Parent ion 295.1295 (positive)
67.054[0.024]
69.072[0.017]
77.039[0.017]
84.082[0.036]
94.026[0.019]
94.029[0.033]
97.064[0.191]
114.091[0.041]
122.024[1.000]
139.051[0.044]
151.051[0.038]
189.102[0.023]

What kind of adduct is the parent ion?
[M+H]+
What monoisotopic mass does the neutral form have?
294.1216
Which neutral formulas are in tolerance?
C20H16F2 (+0.7 ppm), C15H22N2S2 (-0.7 ppm), C14H18N2O5 (+2.2 ppm), C12H20F2N2O2S (+3.0 ppm), C14H19ClN4O (-8.6 ppm); 30 CHNOPSFCl formulas within 10 ppm
Which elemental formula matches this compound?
C14H18N2O5
Assign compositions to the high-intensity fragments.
139.051 C6H7N2O2+, 122.024 C6H4NO2+, 97.064 C6H9O+
Structural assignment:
COC(=O)C1(CNC(=O)c2cccnc2O)CCOCC1
Instrument:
Bruker timsTOF Pro 2
CE:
40 eV
Collision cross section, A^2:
165.5
